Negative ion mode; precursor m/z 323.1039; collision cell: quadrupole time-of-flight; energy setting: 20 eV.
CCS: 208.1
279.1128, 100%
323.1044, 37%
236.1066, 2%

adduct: [M-H]-
candidate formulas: C18H16N2O4 (+0.5 ppm), C8H18Cl2N10 (+5.8 ppm), C14H12N8O2 (+8.8 ppm), C18H17ClN4 (-9.2 ppm); 64 CHNOPSFCl formulas within 10 ppm
formula: C18H16N2O4
groups: carboxylic acid; amide; lactam; benzene ring; piperazine
smiles: O=C(O)c1ccc(C(=O)N2CCNC(=O)C2c2ccccc2)cc1
